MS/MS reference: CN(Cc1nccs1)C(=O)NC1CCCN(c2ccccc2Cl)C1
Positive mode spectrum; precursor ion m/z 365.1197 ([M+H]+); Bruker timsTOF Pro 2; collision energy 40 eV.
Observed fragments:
86.0059 (43) <C3H4NS+>
98.0060 (5) <C4H4NS+>
129.0483 (13) <C5H9N2S+>
166.0420 (8) <C9H9ClN+>
194.0738 (100) <C11H13ClN+>
237.0793 (35) <C12H14ClN2O+>
Ion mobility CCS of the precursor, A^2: 181.2
